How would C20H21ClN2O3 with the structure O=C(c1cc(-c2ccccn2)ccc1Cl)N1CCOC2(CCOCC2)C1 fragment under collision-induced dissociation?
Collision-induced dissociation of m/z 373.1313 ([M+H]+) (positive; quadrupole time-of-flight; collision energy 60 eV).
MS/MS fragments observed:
dominant (over 30%)	188.0267 [C11H7ClN+]
intermediate (5 to 30%)	216.0215 [C12H7ClNO+], 153.0578 [C11H7N+]
